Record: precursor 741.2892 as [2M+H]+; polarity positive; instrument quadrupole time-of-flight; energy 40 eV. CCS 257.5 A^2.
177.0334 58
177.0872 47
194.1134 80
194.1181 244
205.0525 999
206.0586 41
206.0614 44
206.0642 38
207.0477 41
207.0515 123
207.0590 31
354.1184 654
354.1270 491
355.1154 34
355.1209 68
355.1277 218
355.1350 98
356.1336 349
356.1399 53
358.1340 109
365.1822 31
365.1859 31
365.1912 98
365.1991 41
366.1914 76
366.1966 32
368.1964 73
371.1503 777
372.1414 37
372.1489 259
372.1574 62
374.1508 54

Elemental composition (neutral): C17H18F4N4O. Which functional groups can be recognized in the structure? lactam, secondary amine, benzene ring, pyrazole, trifluoromethyl, aryl fluoride. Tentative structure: Cn1cc(C2NC(=O)CCC2NCc2ccc(F)c(C(F)(F)F)c2)cn1.
